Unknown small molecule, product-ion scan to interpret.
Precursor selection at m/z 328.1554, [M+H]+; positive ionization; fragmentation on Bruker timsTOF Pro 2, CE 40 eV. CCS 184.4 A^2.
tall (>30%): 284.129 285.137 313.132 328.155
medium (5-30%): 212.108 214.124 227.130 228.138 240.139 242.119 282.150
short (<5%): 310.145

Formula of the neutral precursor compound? C19H21NO4
Resolved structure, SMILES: COc1cc(C)c(-c2cncc(C3OCCC3C(=O)O)c2)cc1C
Name: rac-(2R,3R)-2-[5-(4-methoxy-2,5-dimethylphenyl)pyridin-3-yl]oxolane-3-carboxylic acid
